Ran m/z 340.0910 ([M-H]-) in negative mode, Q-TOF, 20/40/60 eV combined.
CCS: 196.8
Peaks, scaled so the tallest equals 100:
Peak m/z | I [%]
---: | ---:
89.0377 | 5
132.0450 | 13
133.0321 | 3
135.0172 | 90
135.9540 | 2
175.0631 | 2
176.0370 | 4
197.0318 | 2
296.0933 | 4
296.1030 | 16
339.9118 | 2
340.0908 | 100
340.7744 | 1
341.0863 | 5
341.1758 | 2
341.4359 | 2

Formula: C15H14F3N3O3
Smiles: Cc1ccc(NC(=O)C(C)n2ccc(C(F)(F)F)n2)cc1C(=O)O
